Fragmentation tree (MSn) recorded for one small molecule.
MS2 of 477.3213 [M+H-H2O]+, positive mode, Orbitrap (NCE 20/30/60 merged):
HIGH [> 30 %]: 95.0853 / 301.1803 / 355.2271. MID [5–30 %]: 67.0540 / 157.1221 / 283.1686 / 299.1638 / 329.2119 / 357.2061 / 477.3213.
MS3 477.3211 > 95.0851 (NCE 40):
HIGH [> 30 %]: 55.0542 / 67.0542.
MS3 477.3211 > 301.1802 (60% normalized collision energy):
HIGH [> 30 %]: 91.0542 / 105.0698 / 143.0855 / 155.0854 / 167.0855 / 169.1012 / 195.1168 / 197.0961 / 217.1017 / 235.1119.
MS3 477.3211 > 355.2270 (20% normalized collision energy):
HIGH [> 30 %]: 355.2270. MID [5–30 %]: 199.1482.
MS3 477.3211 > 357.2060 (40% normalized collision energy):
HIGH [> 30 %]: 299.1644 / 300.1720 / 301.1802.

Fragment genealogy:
C28H45O6+ -(C21H34O6)-> C7H11+
C28H45O6+ -(C9H20O3)-> C19H25O3+
C28H45O6+ -(C5H14O3)-> C23H31O3+
C28H45O6+ -(C6H16O2)-> C22H29O4+
Give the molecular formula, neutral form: C28H46O7. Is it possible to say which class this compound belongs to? Lipids and lipid-like molecules > Steroids and steroid derivatives > Bile acids, alcohols and derivatives. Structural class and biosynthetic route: Terpenoids / Steroids / Ecdysteroids. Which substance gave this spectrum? Panuosterone. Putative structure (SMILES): CC(C)C(C)(O)CC(O)C(C)(O)C1CCC2(O)C3=CC(=O)C4CC(O)C(O)CC4(C)C3CCC12C.
